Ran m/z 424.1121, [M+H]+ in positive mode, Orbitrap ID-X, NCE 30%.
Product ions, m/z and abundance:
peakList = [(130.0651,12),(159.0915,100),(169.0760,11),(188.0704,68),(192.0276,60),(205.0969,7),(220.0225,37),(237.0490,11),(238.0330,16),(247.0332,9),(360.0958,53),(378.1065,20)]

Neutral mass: 423.1053. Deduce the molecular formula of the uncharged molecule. C22H18FN3O3S. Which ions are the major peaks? 378.1065 C21H17FN3OS+; 360.0958 C21H15FN3S+; 237.0490 C11H10FN2OS+; 220.0225 C11H7FNOS+; 192.0276 C10H7FNS+; 188.0704 C11H10NO2+; 159.0915 C10H11N2+; 130.0651 C9H8N+. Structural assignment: O=C(Cc1csc(-c2ccc(F)cc2)n1)NC(Cc1c[nH]c2ccccc12)C(=O)O.
